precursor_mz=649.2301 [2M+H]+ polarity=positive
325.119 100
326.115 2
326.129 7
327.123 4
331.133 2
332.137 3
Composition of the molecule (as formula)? C18H16N2O4
Instrument: Bruker timsTOF Pro 2
Which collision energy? 20 eV
CCS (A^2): 239.5
